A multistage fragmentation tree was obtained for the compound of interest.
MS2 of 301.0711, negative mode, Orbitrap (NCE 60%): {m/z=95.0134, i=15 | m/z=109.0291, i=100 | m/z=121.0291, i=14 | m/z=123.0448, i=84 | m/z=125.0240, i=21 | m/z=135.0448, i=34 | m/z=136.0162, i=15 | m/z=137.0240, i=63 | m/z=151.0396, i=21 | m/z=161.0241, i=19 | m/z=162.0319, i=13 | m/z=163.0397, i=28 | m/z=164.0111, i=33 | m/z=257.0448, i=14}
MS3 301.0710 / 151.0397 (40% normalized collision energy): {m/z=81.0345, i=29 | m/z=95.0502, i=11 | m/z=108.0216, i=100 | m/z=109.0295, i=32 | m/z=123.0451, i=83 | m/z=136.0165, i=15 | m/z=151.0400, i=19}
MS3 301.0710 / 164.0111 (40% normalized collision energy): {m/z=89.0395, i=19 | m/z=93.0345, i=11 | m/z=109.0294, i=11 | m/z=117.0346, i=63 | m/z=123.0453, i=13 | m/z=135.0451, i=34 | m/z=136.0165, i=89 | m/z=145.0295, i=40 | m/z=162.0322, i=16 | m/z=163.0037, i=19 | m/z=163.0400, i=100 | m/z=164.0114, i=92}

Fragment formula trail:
C16H13O6-, minus C8H6O3 gives C8H7O3-
C16H13O6-, minus C8H9O2 gives C8H4O4-
1. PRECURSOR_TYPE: [M-H]-
2. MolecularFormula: C16H14O6
3. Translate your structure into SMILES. Oc1cc2c(cc1O)C1c3ccc(O)c(O)c3OCC1(O)C2
4. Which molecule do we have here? Hematoxylin
5. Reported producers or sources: Haematoxylum campechianum, Haematoxylum brasiletto
